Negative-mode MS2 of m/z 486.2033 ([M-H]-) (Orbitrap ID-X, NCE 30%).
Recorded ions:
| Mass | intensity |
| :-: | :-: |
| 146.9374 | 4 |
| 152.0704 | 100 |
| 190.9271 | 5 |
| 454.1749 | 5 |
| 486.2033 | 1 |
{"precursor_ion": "C28H28N3O5-", "formula": "C28H29N3O5", "groups": "ester; lactam; ketone; methoxy; benzene ring; pyridine", "smiles": "COC(=O)c1[nH]c(C)c(C(O)=C2C(=O)C(=O)N(Cc3cccnc3)C2c2ccc(C(C)C)cc2)c1C"}
